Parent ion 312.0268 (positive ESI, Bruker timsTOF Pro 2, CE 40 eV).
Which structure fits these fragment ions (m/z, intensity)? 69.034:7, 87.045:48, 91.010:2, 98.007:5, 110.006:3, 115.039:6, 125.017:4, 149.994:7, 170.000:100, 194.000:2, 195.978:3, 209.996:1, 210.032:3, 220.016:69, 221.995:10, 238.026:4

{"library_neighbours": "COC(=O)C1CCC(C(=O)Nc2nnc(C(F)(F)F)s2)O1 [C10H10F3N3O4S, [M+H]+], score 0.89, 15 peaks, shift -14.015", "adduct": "[M+H]+", "neutral_mass": "311.0188", "formula": "C9H8F3N3O4S", "smiles": "O=C(O)C1CCC(C(=O)Nc2nnc(C(F)(F)F)s2)O1"}
